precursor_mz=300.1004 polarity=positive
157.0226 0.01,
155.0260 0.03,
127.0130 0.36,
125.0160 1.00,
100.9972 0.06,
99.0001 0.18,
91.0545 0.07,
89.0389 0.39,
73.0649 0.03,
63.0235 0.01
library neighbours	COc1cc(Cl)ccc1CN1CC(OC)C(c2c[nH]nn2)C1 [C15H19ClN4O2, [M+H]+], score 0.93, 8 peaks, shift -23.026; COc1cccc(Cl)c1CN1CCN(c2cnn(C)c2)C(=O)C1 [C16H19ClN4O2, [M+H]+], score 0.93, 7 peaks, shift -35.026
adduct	[M+H]+
neutral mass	299.0924
candidate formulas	C14H18ClNO4 (+2.3 ppm), C10H11F2N7O2 (-3.7 ppm), C13H13N7S (-7.3 ppm); 43 CHNOPSFCl formulas within 10 ppm
formula	C14H18ClNO4
diagnostic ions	125.0160 = chlorobenzyl; 91.0545 = benzyl/tropylium
smiles	COC(=O)C(C)(C)NC(=O)Cc1cc(Cl)ccc1OC
instrument	Bruker timsTOF Pro 2
collision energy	60 eV
ccs	168.5
